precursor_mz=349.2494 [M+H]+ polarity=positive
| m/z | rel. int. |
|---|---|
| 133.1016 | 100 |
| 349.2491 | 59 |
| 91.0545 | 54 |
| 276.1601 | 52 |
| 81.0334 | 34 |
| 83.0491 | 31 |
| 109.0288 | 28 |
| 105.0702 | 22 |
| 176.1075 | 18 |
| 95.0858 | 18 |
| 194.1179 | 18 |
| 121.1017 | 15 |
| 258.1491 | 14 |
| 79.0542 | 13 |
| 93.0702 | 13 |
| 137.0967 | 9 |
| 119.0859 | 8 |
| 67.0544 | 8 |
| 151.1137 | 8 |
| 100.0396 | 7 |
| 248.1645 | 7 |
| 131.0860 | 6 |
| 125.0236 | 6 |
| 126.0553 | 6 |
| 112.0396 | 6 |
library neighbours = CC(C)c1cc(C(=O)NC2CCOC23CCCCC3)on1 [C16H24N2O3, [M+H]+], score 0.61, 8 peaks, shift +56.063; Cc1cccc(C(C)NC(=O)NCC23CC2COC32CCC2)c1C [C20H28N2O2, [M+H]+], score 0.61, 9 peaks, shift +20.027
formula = C20H32N2O3
fragments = 276.1601 C16H22NO3+; 133.1016 C10H13+; 91.0545 C7H7+; 83.0491 C5H7O+; 81.0334 C5H5O+
neutral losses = C4H11N (diethylamine) to 276.1601
groups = amide, tertiary amine, furan
smiles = CCN(CC)Cc1ccc(C(=O)NCC2CCC3(CCCCC3)O2)o1
instrument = Bruker timsTOF Pro 2
collision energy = 20/40/60 eV combined
ccs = 197.1
